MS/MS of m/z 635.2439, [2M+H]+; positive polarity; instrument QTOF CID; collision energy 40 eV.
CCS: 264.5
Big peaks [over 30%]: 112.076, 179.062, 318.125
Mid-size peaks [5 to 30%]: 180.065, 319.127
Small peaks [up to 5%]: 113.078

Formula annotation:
C16H16FN3O3
Elemental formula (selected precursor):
C32H33F2N6O6+
Key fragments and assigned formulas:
318.125 C16H17FN3O3+; 179.062 C9H8FN2O+; 112.076 C6H10NO+
Can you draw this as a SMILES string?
CN1C(=O)CCCC1C(=O)Nc1nc(-c2ccccc2F)co1
